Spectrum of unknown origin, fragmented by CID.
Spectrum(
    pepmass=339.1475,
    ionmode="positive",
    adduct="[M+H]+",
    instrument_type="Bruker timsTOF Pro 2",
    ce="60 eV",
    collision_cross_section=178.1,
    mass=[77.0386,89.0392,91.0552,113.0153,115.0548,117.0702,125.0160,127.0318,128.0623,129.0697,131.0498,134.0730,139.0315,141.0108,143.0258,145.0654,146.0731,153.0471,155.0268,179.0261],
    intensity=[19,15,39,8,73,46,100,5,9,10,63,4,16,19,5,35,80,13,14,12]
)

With [M+H]+ as the ion type, we get M = 339.1475 - 1.0073 = 338.1402.
Tolerance 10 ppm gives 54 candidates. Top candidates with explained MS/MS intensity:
C17H23ClN2O3 +1.5 ppm, 92%
C16H23N2O4P +2.0 ppm, 78%
C15H20ClFN6 -5.8 ppm, 85%
C9H20FN8O3P +6.6 ppm, 81%
A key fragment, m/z 155.0268, matches C8H8ClO+ derived from C17H23ClN2O3 and has no counterpart in C15H20ClFN6.
C17H23ClN2O3 is favoured by the fragmentation data (+1.5 ppm; RDBE 7).
Fragments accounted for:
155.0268 C8H8ClO+, loss of C9H16N2O2
145.0654 C10H9O+, loss of C7H15ClN2O2
141.0108 C7H6ClO+, loss of C10H18N2O2
139.0315 C8H8Cl+, loss of C9H16N2O3
131.0498 C9H7O+, loss of C8H17ClN2O2
125.0160 C7H6Cl+, loss of C10H18N2O3; chlorobenzyl
91.0552 C7H7+, loss of C10H17ClN2O3; benzyl/tropylium
89.0392 C7H5+, loss of C10H19ClN2O3
77.0386 C6H5+, loss of C11H19ClN2O3; phenyl
The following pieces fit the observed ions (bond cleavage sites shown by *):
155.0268 *COc1ccc(Cl)cc1C*
125.0160 *Cc1cc(Cl)ccc1*
Verdict: C(c1cc(Cl)ccc1OCC1CCCO1)N1CCNC(=O)CC1 (formula C17H23ClN2O3).
